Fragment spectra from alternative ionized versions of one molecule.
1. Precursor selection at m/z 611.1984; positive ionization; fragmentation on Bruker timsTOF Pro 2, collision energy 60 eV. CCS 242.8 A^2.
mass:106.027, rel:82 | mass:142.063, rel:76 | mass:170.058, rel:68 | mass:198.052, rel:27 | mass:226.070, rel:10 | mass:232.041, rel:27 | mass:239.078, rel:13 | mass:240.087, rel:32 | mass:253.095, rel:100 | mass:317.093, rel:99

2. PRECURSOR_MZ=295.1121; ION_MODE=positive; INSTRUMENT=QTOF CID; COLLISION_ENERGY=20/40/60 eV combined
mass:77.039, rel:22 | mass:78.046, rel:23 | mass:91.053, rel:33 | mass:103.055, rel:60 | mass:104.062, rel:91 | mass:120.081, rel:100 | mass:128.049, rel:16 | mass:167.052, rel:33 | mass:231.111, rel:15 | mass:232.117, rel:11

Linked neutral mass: 294.1046 from 611.1984 as [2M+Na]+, 294.1048 from 295.1121 as [M+H]+
Q: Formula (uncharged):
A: C14H18N2O3S
Q: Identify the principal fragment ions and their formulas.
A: from the [M+H]+ precursor, 167.052 C9H11OS+; 120.081 C8H10N+; 104.062 C8H8+; 103.055 C8H7+; 91.053 C7H7+
Q: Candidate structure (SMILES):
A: C(CS(C)=O)(NC(=O)C(=O)NC1CC1)c1ccccc1
Q: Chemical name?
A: N-cyclopropyl-N'-(2-methanesulfinyl-1-phenylethyl)ethanediamide
